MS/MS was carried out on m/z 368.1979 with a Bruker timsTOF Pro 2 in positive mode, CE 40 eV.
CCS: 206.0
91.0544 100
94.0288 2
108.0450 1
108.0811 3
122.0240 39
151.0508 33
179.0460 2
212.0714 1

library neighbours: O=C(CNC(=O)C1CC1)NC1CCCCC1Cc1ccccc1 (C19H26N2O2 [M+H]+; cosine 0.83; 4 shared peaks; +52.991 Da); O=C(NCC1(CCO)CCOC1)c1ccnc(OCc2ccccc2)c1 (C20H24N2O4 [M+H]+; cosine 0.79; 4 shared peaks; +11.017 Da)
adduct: [M+H]+
formula: C21H25N3O3
fragments: 151.0508 C7H7N2O2+, 122.0240 C6H4NO2+, 91.0544 C7H7+
rdbe: 11
smiles: O=C(CNC(=O)c1ccnc(OC2CCCCC2)c1)NCc1ccccc1
